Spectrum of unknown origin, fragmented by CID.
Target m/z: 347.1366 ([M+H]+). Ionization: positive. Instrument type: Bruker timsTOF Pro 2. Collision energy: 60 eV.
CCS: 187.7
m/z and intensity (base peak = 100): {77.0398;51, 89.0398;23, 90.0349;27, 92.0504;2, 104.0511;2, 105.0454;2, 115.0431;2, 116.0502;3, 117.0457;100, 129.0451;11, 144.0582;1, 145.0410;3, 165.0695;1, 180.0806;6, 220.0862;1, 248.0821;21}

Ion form [M+H]+; neutral M computed as 347.1366 - 1.0073 = 346.1293.
Accurate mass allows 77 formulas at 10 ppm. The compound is C17H14N8O (+0.8 ppm, 15 rings plus double bonds).
Breaking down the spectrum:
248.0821 C15H10N3O+, loss of C2H5N5
129.0451 C8H5N2+, loss of C9H10N6O
77.0398 C6H5+, loss of C11H10N8O; phenyl
Which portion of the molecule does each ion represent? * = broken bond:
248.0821 *C(=O)c1nc(-c2ccccc2)n(-c2ccccc2)n1
In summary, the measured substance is O=C(NCc1nnn[nH]1)c1nc(-c2ccccc2)n(-c2ccccc2)n1, of composition C17H14N8O.
